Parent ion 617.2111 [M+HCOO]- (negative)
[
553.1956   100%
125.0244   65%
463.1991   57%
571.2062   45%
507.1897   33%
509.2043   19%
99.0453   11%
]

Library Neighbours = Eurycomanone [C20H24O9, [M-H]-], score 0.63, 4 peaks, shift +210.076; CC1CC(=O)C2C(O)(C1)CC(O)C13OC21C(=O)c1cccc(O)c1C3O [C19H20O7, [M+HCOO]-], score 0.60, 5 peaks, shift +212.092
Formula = C26H36O14
Precursor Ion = C27H37O16-
Fragments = 553.1956 C26H33O13-, 463.1991 C24H31O9-, 125.0244 C6H5O3-
Class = Lipids and lipid-like molecules > Prenol lipids
Np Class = Terpenoids / Triterpenoids
Smiles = C=C1C(O)C2(O)OCC34C(CC5C(C)=CC(OC6OC(CO)C(O)C(O)C6O)C(O)C5(C)C23)OC(=O)C(O)C14O
Name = Eurycomanol 2-O-
Instrument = Orbitrap ID-X
Collision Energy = NCE 20
